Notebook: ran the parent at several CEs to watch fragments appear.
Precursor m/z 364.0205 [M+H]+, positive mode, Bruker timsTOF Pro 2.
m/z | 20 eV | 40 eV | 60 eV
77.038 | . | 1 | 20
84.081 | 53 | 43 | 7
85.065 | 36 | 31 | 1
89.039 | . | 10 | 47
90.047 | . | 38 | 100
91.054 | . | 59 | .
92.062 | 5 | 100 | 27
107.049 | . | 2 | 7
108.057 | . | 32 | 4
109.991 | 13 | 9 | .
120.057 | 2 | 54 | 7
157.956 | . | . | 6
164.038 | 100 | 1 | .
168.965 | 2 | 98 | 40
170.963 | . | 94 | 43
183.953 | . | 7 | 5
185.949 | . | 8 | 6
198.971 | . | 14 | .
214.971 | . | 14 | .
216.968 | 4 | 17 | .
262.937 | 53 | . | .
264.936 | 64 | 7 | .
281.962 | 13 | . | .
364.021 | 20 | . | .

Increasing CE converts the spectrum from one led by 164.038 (C5H10NO3S+) to one led by 90.047 (C7H6+).
- Exercise: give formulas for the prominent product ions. 281.962 C11H9BrNOS+; 262.937 C8H8BrO3S+; 168.965 C7H6Br+; 164.038 C5H10NO3S+; 120.057 C8H8O+; 92.062 C7H8+; 91.054 C7H7+; 90.047 C7H6+
- Give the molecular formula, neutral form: C13H18BrNO4S
- Resolved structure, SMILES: COc1cc(C)c(Br)cc1S(=O)(=O)NCC1CCCO1
